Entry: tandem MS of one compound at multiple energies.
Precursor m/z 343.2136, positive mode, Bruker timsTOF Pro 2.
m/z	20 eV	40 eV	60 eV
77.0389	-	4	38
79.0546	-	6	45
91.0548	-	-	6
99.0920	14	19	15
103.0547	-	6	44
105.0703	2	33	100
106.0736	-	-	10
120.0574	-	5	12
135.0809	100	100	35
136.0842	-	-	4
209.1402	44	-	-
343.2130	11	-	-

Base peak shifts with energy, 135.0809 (C9H11O+) first, then 105.0703 (C8H9+) at the top of the ramp.
- Precursor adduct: [M+H]+
- Label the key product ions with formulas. 209.1402 C10H17N4O+, 135.0809 C9H11O+, 120.0574 C6H6N3+, 105.0703 C8H9+, 103.0547 C8H7+, 99.0920 C5H11N2+, 79.0546 C6H7+, 77.0389 C6H5+
- Formula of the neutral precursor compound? C19H26N4O2
- So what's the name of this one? 1-[(5-cyclopropyl-1,3,4-oxadiazol-2-yl)methyl]-4-[1-(2-methoxyphenyl)ethyl]piperazine
- Assigned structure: COc1ccccc1C(C)N1CCN(Cc2nnc(C3CC3)o2)CC1
